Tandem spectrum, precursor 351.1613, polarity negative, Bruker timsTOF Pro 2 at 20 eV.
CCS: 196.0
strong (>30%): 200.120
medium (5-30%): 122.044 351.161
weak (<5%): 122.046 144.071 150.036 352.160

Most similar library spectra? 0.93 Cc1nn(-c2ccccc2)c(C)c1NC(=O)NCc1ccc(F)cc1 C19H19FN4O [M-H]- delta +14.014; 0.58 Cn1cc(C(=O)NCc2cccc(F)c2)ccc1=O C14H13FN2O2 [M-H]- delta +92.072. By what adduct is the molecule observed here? [M-H]-. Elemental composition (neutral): C20H21FN4O. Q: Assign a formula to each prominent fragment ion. 200.120 C12H14N3-, 150.036 C8H5FNO-. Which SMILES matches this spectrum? Cc1ccc(-n2nc(C)c(NC(=O)NCc3ccc(F)cc3)c2C)cc1.
